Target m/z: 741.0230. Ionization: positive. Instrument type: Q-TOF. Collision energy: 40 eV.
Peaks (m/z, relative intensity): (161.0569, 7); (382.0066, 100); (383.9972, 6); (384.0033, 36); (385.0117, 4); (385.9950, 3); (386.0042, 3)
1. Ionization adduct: [2M+Na]+
2. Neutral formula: C13H14ClN3O3S2
3. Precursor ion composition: C26H28Cl2N6NaO6S4+
